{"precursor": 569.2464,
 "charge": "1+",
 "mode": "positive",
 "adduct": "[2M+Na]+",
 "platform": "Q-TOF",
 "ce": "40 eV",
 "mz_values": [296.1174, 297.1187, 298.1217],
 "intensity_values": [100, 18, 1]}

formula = C15H16FN3O
